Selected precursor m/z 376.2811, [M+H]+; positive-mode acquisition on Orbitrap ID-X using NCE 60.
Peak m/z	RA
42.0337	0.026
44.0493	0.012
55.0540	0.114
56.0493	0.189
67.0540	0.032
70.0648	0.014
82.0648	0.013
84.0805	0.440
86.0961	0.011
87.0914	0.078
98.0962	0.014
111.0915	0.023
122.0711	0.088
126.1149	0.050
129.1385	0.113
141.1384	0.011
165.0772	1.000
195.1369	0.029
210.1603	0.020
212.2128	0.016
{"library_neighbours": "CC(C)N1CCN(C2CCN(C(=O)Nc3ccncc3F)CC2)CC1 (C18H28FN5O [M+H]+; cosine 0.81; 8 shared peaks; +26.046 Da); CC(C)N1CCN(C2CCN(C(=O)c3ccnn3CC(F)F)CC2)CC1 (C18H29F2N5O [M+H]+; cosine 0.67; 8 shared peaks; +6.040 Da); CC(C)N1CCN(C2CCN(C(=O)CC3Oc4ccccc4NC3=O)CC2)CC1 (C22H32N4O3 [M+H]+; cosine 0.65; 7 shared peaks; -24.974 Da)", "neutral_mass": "375.2747", "formula": "C19H33N7O", "groups": "tertiary amine; urea; piperidine; piperazine", "smiles": "CC(C)N1CCN(C2CCN(C(=O)NC3CCc4ncnn4C3)CC2)CC1"}
